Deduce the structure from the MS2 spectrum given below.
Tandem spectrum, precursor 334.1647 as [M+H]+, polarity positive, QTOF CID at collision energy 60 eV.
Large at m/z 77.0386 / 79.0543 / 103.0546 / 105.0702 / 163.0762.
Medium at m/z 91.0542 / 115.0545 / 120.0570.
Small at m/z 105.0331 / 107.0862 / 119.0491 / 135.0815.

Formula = C18H23NO5
Smiles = COc1c(C)cc(C(=O)N2CC3COCCC3(C(=O)O)C2)cc1C
